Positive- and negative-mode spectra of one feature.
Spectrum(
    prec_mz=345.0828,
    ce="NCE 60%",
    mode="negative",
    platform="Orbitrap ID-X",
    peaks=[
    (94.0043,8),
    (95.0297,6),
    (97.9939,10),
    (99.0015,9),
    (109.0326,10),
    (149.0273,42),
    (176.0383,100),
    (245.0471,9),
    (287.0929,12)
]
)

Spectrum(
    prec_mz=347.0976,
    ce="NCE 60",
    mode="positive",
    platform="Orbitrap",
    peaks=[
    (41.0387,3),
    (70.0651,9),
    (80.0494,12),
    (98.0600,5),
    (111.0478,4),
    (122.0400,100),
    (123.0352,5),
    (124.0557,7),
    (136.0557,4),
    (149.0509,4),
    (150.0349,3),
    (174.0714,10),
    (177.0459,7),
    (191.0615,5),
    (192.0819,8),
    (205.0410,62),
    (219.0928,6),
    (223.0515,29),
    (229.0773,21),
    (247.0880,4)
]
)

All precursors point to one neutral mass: 346.0901 from 345.0828 as [M-H]-, 346.0903 from 347.0976 as [M+H]+.
FORMULA: C16H15FN4O2S
FRAGMENTS: from the [M+H]+ precursor, 229.0773 C13H10FN2O+, 219.0928 C12H12FN2O+, 205.0410 C10H6FN2O2+, 191.0615 C10H8FN2O+, 177.0459 C9H6FN2O+
SMILES: n1ccsc1NC(=O)c1nn(-c2ccc(F)cc2)cc1OCCC
